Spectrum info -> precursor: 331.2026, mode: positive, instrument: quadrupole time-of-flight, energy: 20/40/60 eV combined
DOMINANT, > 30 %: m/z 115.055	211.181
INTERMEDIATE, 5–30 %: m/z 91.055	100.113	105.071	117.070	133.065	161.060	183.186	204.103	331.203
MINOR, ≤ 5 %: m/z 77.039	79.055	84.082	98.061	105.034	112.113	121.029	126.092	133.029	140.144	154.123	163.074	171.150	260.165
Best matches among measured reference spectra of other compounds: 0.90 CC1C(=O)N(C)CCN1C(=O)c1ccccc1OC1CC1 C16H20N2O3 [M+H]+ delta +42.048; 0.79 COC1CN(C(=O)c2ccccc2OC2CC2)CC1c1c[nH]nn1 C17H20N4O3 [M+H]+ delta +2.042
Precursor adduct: [M+H]+
Proposed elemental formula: C19H26N2O3
Formula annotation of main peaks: 161.060 C10H9O2+; 117.070 C9H9+; 115.055 C9H7+
Q: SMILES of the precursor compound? C1(Oc2ccccc2C(=O)N2CCN(CC(C)C)C(=O)C2C)CC1
Compound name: 4-(2-cyclopropoxybenzoyl)-3-methyl-1-(2-methylpropyl)piperazin-2-one
